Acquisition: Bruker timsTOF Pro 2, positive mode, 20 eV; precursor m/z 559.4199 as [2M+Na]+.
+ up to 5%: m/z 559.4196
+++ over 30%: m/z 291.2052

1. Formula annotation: C15H28N2O2
2. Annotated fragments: 291.2052 C15H28N2NaO2+
3. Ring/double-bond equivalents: 3
